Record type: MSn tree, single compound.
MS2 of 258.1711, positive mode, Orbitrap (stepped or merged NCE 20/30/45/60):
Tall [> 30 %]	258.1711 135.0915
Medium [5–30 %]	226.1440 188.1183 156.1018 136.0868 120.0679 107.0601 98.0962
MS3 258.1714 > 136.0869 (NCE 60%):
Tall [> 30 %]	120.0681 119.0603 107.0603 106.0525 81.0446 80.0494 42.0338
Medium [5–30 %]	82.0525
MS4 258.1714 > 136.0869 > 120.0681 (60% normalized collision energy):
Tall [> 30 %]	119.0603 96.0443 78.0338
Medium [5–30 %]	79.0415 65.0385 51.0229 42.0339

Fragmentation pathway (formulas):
C14H20N5+ -(C7H10N2)-> C7H10N3+ -(H2N)-> C7H8N2+
Adduct	[M+H]+
Formula	C14H19N5
Smiles	Cc1cnc(C)c(N2CCC(c3ncc[nH]3)CC2)n1
